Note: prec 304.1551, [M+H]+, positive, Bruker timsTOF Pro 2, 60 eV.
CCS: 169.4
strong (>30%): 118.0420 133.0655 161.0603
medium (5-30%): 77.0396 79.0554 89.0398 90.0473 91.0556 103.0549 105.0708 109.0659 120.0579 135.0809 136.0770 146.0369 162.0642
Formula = C17H21NO4
Fragments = 161.0603 C10H9O2+, 146.0369 C9H6O2+, 133.0655 C9H9O+, 118.0420 C8H6O+, 105.0708 C8H9+, 103.0549 C8H7+, 79.0554 C6H7+, 77.0396 C6H5+
Smiles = COc1ccc2c(CC(=O)NC3(C)CCOCC3)coc2c1
